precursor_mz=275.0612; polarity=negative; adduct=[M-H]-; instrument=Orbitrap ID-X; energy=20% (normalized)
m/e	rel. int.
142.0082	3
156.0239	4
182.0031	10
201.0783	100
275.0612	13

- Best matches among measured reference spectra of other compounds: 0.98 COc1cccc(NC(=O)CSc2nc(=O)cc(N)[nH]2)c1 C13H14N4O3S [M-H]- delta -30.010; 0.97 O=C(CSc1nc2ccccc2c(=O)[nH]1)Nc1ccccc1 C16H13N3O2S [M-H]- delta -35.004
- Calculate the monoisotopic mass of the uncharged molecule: 276.0681
- Molecular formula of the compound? C12H12N4O2S
- Report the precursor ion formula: C12H11N4O2S-
- What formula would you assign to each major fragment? 182.0031 C6H4N3O2S-, 156.0239 C5H6N3OS-
- Putative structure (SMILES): Cc1n[nH]c(SCC(=O)Nc2ccccc2)nc1=O
- So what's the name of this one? 2-[(5-hydroxy-6-methyl-1,2,4-triazin-3-yl)sulfanyl]-N-phenylacetamide
